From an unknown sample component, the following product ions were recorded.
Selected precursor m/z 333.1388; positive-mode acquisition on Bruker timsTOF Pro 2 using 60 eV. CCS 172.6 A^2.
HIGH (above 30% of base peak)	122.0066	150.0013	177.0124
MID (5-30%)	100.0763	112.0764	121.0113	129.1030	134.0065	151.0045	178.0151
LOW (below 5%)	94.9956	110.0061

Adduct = [M+H]+
Formula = C16H20N4O2S
Smiles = O=C(c1c[nH]nc1-c1ccsc1)N1CCC(N2CCOCC2)C1
